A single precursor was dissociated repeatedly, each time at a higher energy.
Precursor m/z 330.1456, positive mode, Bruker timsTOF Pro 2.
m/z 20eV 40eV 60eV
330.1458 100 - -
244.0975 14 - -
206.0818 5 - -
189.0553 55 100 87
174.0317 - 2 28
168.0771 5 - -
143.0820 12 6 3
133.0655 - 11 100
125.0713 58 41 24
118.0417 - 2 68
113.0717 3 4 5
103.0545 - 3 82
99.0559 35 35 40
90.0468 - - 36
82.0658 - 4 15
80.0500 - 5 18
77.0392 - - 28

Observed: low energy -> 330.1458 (C17H20N3O4+) base peak; high energy -> 133.0655 (C9H9O+) base peak.
Question: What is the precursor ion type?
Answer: [M+H]+
Question: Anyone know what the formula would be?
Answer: C17H19N3O4
Question: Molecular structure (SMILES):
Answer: COc1cccc2c(C)c(C(=O)N3CC(N4CCNC4=O)C3)oc12
